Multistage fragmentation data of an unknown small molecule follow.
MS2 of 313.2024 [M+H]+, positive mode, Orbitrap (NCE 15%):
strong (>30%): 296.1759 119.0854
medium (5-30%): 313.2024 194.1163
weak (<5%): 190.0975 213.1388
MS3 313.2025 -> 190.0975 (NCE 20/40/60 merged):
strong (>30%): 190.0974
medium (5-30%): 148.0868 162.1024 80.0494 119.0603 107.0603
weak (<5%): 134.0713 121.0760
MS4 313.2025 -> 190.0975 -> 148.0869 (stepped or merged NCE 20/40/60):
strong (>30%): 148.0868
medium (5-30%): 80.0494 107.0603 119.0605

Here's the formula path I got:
C18H25N4O+ -(C8H13N)-> C10H12N3O+ -(C2H2O)-> C8H10N3+
Question: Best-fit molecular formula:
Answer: C18H24N4O
Question: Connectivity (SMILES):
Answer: CCc1cccc(CNC2CCC(=O)NC2c2cnn(C)c2)c1
